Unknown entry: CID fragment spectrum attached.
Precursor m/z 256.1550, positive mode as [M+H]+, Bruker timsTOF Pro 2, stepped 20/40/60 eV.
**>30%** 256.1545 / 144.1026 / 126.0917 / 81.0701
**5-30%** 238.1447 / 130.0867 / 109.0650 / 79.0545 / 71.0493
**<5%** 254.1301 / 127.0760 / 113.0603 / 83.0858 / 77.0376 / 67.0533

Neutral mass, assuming [M+H]+: 256.1550 - 1.0073 = 255.1477 Da.
9 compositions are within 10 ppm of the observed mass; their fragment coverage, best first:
C13H21NO4 +2.6 ppm, 97%
C11H18FN5O -7.1 ppm, 69%
C7H22N5O3P +6.7 ppm, 37%
C14H17N5 -2.6 ppm, 20%
The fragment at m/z 144.1026 argues against C11H18FN5O, since only C13H21NO4 gives a fit, namely C7H14NO2+.
Top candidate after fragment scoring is C13H21NO4 at +2.6 ppm with RDBE 4.
Fragment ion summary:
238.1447 C13H20NO3+, loss of water (H2O)
144.1026 C7H14NO2+, loss of C6H8O2
130.0867 C6H12NO2+, loss of C7H10O2
127.0760 C7H11O2+, loss of C6H11NO2
126.0917 C7H12NO+, loss of C6H10O3
109.0650 C7H9O+, loss of C6H13NO3
81.0701 C6H9+, loss of C7H13NO4
79.0545 C6H7+, loss of C7H15NO4
71.0493 C4H7O+, loss of C9H15NO3
Likely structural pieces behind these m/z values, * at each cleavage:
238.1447 *C(=O)C1CCC(NC(=O)CC2CCCO2)CC1
144.1026 *NC1CCC(C(=O)O)CC1
130.0867 *NC(=O)CC1CCCO1
127.0760 *C1CCC(C(=O)O)CC1
Formula C13H21NO4 - structure C(=O)(CC1CCCO1)NC1CCC(C(=O)O)CC1.
